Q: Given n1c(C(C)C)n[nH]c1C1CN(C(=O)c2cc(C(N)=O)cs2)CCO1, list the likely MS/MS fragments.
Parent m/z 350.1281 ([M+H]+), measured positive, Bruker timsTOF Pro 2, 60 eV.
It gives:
245.050 : 4; 218.076 : 4; 202.044 : 3; 165.114 : 3; 153.996 : 100; 153.012 : 9; 152.082 : 3; 138.985 : 10; 135.986 : 39; 126.001 : 16; 120.008 : 19; 110.990 : 57; 107.991 : 9; 98.006 : 9; 95.013 : 14; 86.991 : 8; 82.996 : 16; 70.996 : 4; 70.029 : 7; 68.980 : 8
